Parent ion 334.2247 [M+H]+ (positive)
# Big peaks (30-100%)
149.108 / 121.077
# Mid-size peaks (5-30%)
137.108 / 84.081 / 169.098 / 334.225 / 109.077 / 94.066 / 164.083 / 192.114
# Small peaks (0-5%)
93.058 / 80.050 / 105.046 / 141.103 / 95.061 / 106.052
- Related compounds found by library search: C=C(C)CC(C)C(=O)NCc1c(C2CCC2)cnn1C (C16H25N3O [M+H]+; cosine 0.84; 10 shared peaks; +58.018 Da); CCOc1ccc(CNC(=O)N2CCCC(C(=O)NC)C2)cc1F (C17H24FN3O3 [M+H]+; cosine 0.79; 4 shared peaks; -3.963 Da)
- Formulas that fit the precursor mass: C15H32N3O3P (-2.1 ppm), C17H27N5O2 (+2.8 ppm), C14H28F5N3 (-8.7 ppm); 12 CHNOPSFCl formulas within 10 ppm
- Molecular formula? C17H27N5O2
- Annotated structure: CNC(=O)C1(C)CCN(C(=O)NCc2c(C3CCC3)cnn2C)C1
- Instrument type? Bruker timsTOF Pro 2
- CE: 20/40/60 eV combined
- CCS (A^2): 181.7
